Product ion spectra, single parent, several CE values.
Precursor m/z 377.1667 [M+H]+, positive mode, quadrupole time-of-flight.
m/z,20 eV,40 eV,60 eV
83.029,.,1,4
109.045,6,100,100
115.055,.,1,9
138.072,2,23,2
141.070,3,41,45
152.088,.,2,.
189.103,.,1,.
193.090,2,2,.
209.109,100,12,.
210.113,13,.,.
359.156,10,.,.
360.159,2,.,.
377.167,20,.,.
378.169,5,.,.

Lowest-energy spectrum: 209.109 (C11H14FN2O+) on top. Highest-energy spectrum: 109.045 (C7H6F+) on top.
Main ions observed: 209.109 C11H14FN2O+, 141.070 C11H9+, 138.072 C8H9FN+, 109.045 C7H6F+. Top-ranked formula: C23H21FN2O2. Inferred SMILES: O=C(Cc1ccc2ccccc2c1)NC1CCN(Cc2ccc(F)cc2)C1=O.
